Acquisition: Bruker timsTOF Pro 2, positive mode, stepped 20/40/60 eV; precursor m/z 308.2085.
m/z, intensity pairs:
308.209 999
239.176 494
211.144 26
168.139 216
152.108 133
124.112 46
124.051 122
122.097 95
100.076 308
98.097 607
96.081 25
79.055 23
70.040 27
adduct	[M+H]+
precursor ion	C15H26N5O2+
fragments	239.176 C13H23N2O2+; 168.139 C10H18NO+; 152.108 C9H14NO+; 124.112 C8H14N+; 124.051 C5H6N3O+; 122.097 C8H12N+; 100.076 C5H10NO+; 98.097 C6H12N+
formula	C15H25N5O2
rdbe	6
groups	amide; tertiary amine; piperidine; morpholine
smiles	O=C(CCn1cncn1)N1CCC(CN2CCOCC2)CC1
name	1-{4-[(morpholin-4-yl)methyl]piperidin-1-yl}-3-(1H-1,2,4-triazol-1-yl)propan-1-one
